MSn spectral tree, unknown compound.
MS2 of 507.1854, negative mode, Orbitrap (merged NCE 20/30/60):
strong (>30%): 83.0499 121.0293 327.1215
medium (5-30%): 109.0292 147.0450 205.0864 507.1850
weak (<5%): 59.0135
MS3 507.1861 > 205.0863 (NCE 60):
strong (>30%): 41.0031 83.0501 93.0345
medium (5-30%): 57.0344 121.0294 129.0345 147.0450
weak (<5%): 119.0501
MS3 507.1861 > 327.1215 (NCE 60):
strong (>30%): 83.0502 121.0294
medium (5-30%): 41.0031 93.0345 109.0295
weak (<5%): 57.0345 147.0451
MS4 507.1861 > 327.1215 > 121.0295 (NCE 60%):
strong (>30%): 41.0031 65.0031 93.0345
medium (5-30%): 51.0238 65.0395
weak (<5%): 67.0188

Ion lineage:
C25H31O11- -(C13H18O8)-> C12H13O3-
C25H31O11- -(C6H12O6)-> C19H19O5- -(C12H14O3)-> C7H5O2-
ADDUCT	[M-H]-
FORMULA	C25H32O11
NP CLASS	Shikimates and Phenylpropanoids; Diarylheptanoids
SMILES	O=C(CCc1ccc(O)c(O)c1)CC(CCc1ccc(O)c(O)c1)OC1OC(CO)C(O)C(O)C1O
NAME	Hirsutanonol5-O-glucoside
